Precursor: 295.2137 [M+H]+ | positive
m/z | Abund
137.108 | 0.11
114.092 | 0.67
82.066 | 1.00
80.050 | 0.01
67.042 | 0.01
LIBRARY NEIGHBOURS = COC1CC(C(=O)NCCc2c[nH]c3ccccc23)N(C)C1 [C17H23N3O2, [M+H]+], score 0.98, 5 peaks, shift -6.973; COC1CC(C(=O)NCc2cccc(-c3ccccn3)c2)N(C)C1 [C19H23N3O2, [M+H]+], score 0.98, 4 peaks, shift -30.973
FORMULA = C15H26N4O2
FRAGMENTS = 137.108 C8H13N2+, 114.092 C6H12NO+, 82.066 C5H8N+
GROUPS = amide, methoxy, tertiary amine, pyrrolidine, pyrazole
SMILES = COC1CC(C(=O)NCCc2c(C)nn(C)c2C)N(C)C1
INSTRUMENT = Bruker timsTOF Pro 2
COLLISION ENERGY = 40 eV
CCS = 167.9
